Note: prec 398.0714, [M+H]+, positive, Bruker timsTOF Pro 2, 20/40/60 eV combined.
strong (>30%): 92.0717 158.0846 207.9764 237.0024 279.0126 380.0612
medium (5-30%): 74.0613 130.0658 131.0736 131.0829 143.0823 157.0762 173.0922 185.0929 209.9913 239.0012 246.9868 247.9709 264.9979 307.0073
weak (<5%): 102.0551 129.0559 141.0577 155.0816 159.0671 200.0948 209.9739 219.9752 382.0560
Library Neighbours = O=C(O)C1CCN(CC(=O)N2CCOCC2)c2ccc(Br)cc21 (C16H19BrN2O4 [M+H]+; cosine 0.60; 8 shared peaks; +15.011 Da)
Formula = C16H20BrN3O4
Precursor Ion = C16H21BrN3O4+
Fragments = 279.0126 C12H12BrN2O+, 237.0024 C10H10BrN2+, 92.0717 C3H10NO2+
Groups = amide; alcohol; benzene ring; indole; aryl bromide
Smiles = CC(=O)NC(Cc1c[nH]c2ccc(Br)cc12)C(=O)NC(CO)CO
Name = 3-(5-bromo-1H-indol-3-yl)-N-(1,3-dihydroxypropan-2-yl)-2-acetamidopropanamide
